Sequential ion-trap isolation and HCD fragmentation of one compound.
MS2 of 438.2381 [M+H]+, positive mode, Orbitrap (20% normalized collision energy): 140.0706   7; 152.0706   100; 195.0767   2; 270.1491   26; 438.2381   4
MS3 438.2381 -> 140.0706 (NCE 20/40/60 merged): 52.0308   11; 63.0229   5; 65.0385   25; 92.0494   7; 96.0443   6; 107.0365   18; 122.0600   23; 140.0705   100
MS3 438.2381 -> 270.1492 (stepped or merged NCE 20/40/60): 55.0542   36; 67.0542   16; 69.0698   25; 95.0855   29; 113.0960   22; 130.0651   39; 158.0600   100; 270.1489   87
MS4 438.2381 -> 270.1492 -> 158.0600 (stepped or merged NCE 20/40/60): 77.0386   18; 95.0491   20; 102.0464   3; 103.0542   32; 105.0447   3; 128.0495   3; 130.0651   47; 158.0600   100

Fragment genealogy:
C25H32N3O4+ -(C18H22N2O2)-> C7H10NO2+
C25H32N3O4+ -(C8H12N2O2)-> C17H20NO2+ -(C7H12O)-> C10H8NO+
Write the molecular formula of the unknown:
C25H31N3O4
In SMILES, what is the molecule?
C(NC(=O)c1c(C)n(C(C)C2CCOCC2)c2ccccc12)c1c(OC)cc(C)[nH]c1=O
